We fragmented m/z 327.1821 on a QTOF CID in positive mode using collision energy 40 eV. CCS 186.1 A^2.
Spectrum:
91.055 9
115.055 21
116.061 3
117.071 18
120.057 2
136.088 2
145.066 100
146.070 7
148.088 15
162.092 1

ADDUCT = [M+H]+
FORMULA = C18H22N4O2
SMILES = O=C(NCC1CC(c2nnc[nH]2)CC1O)c1cccc(C2CC2)c1
